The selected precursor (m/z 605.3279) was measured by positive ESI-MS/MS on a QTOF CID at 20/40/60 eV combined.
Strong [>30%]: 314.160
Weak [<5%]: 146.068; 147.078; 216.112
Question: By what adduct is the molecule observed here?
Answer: [2M+Na]+
Question: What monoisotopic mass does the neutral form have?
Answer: 291.1695
Question: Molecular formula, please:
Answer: C14H21N5O2
Question: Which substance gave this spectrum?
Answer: (3S,4S)-N-methyl-N-[(4-methyl-1H-pyrazol-3-yl)methyl]-4-[(1-methyl-1H-pyrazol-4-yl)oxy]oxolan-3-amine
Question: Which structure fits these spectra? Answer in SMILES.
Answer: Cc1c[nH]nc1CN(C)C1COCC1Oc1cnn(C)c1
